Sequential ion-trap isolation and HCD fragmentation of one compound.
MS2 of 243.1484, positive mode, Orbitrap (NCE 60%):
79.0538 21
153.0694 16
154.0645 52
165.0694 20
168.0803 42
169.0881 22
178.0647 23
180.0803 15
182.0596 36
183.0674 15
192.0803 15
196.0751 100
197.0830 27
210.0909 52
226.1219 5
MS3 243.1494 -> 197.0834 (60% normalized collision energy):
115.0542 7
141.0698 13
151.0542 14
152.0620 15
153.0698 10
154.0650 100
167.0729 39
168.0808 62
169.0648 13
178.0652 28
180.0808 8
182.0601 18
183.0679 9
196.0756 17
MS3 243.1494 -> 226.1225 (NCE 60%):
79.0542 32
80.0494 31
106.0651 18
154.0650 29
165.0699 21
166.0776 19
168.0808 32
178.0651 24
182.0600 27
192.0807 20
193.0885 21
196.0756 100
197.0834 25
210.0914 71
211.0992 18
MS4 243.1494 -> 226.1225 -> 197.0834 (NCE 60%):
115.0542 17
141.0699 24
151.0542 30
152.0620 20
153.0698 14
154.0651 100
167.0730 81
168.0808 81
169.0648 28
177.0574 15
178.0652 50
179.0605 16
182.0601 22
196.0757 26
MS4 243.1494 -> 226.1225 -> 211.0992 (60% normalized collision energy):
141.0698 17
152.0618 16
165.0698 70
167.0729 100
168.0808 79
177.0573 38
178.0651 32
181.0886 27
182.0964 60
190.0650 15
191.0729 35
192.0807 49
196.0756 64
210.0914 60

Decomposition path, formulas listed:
C15H19N2O+ -(C2H8N)-> C13H11NO+
C15H19N2O+ -(H3N)-> C15H16NO+ -(C2H5)-> C13H11NO+
C15H19N2O+ -(H3N)-> C15H16NO+ -(CH3)-> C14H13NO+
What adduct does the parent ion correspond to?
[M+H]+
Deduce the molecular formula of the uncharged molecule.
C15H18N2O
Class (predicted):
Quinolines and derivatives / Quinolones and derivatives
State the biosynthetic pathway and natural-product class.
Alkaloids / Pseudoalkaloids / Terpenoid alkaloids
Tentative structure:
CC=C1C2C=C(C)CC1(N)c1ccc(=O)[nH]c1C2
Common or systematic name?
Huperzine A
